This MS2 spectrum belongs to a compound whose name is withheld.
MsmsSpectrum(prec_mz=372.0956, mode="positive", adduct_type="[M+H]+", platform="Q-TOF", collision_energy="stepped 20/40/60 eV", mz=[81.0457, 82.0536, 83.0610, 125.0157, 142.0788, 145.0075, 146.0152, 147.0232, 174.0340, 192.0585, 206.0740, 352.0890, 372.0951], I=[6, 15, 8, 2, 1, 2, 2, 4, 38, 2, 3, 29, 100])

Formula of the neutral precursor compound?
C16H19ClFN3O2S
Write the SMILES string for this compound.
Cn1cnc(S(=O)(=O)N2CCC(F)(Cc3ccc(Cl)cc3)CC2)c1
